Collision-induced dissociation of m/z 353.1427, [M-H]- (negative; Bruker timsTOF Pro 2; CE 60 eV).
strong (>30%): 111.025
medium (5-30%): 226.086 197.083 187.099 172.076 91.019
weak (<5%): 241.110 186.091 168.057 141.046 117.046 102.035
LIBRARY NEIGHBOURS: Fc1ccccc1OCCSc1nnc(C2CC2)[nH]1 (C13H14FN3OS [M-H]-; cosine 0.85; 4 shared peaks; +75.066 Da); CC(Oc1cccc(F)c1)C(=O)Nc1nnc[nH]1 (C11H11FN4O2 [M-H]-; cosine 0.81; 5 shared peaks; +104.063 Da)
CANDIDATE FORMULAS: C16H28F2O2S2 (+0.3 ppm), C13H24ClF5N2O (+0.7 ppm), C19H19FN4O2 (+2.2 ppm), C22H18N4O (+5.4 ppm), C12H24FN4O5P (+8.9 ppm); 69 CHNOPSFCl formulas within 10 ppm
FORMULA: C19H19FN4O2
FRAGMENTS: 241.110 C13H13N4O-; 226.086 C14H12NO2-; 197.083 C11H9N4-; 187.099 C10H11N4-; 168.057 C10H6N3-; 111.025 C6H4FO-; 91.019 C6H3O-
GROUPS: amide; benzene ring; aryl fluoride
SMILES: CCc1nc(-c2ccccc2NC(=O)C(C)Oc2ccccc2F)n[nH]1
